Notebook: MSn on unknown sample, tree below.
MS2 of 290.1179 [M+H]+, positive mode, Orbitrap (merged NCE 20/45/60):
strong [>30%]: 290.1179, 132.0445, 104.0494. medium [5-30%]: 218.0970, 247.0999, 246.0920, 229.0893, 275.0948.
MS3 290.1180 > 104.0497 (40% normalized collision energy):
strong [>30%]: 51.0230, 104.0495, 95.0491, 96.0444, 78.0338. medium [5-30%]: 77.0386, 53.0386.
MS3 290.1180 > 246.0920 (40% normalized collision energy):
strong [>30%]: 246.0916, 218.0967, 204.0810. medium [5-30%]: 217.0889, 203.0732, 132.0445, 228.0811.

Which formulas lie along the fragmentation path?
C19H16NO2+ -(C12H10O2)-> C7H6N+
C19H16NO2+ -(C2H4O)-> C17H12NO+
FORMULA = C19H15NO2
SMILES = COc1ccc2cc(C(=O)C=Cc3cccnc3)ccc2c1
